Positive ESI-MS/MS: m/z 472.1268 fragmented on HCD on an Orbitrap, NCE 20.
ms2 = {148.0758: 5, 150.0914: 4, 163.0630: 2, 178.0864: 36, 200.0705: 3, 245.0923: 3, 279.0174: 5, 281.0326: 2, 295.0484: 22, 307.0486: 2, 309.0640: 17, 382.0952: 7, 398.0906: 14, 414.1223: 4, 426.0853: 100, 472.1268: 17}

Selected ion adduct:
[M+H]+
Which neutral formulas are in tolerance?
C23H22ClN3O6 (-0.4 ppm), C26H27Cl2NOS (+1.0 ppm), C18H28Cl2F5NOS (+1.4 ppm), C12H27ClFN5O9S (-1.4 ppm), C15H20F3N5O9 (-3.8 ppm); 168 CHNOPSFCl formulas within 5 ppm
So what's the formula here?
C23H22ClN3O6
Write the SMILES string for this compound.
CCOC(=O)c1nn(-c2ccccc2Cl)c(=O)cc1OCC(=O)Nc1cc(C)ccc1OC
